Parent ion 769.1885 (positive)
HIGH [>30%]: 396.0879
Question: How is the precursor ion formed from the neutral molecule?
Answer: [2M+Na]+
Question: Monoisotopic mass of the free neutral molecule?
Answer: 373.0984
Question: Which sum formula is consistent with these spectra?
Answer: C19H19NO5S
Question: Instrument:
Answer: Bruker timsTOF Pro 2
Question: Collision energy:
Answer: 20/40/60 eV combined
Question: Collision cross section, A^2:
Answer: 251.6
